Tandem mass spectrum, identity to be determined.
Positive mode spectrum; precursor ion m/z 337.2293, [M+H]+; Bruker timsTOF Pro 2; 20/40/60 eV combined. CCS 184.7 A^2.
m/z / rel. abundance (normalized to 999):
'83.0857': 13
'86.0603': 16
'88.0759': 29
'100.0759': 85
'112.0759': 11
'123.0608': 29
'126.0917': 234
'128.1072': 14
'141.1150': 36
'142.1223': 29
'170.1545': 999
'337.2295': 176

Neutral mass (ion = [M+H]+): 337.2293 - 1.0073 = 336.2220 Da.
Formula: C19H29FN2O2, +2.1 ppm, RDBE 6 (one of 19 candidates at 10 ppm).
Fragment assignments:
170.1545 C10H20NO+, loss of C9H10FNO
141.1150 C8H15NO+, loss of C11H15FNO
126.0917 C7H12NO+, loss of C12H18FNO
100.0759 C5H10NO+, loss of C14H20FNO; methylene-morpholinium
So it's CCC(CC)C(C(=O)NCc1ccc(F)c(C)c1)N1CCOCC1, which fits C19H29FN2O2.
